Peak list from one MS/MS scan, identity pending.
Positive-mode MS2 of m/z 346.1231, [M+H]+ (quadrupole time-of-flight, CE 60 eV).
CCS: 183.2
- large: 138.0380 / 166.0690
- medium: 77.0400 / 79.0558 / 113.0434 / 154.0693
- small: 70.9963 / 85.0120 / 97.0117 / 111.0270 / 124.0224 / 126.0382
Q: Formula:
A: C17H19N3O3S
Q: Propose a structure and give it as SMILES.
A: c1([N+](=O)[O-])ccc(CC(=O)NCCc2nc3c(s2)CCCC3)cc1
